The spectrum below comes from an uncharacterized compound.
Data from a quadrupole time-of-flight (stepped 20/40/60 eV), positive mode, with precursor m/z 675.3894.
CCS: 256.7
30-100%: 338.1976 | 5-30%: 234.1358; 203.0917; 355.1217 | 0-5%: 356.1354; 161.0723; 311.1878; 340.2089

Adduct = [2M+H]+
Neutral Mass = 337.1903
Precursor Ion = C38H47N10O2+
Fragments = 338.1976 C19H24N5O+, 234.1358 C11H16N5O+, 203.0917 C10H11N4O+
Formula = C19H23N5O
Rdbe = 11
Groups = amide, benzene ring, pyrazole
Smiles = CCn1cc(C(=O)N(C)C(C)c2ccccc2)c(-c2cnn(C)c2)n1
Name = 1-ethyl-N,1'-dimethyl-N-(1-phenylethyl)-1H,1'H-[3,4'-bipyrazole]-4-carboxamide
